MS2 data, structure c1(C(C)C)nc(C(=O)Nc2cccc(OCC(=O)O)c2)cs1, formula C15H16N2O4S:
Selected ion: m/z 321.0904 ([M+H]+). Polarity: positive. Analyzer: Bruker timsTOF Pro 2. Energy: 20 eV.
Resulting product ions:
ion 154.032: 100 C7H8NOS+
ion 321.091: 39 C15H17N2O4S+
ion 303.081: 8 C15H15N2O3S+
ion 172.043: 6
ion 122.060: 5 C7H8NO+
ion 275.086: 4 C14H15N2O2S+
ion 150.056: 2 C8H8NO2+
CCS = 170.8
